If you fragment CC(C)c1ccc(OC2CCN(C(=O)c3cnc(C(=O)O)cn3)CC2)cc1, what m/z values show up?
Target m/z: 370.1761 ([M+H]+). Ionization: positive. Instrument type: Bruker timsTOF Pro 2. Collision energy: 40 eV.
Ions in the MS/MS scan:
ABUNDANT [> 30 %]: 190.098 151.014 123.020. LESS ABUNDANT [5–30 %]: 180.041 136.051 121.077 110.061 109.040 95.025 82.066. LOW ABUNDANCE [≤ 5 %]: 83.073 79.030.
